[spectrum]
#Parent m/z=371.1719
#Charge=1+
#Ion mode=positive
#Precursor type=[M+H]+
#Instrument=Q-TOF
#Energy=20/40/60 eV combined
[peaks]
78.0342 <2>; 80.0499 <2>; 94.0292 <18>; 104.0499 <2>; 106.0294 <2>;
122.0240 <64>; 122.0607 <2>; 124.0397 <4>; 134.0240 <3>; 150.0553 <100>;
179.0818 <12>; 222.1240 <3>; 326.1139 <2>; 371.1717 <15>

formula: C19H22N4O4
smiles: o1cnc(C(=O)N(C)C)c1C1C2CC1N(C(=O)c1cccnc1OCC)C2
name: 5-[2-(2-ethoxypyridine-3-carbonyl)-2-azabicyclo[2.1.1]hexan-5-yl]-N,N-dimethyl-1,3-oxazole-4-carboxamide
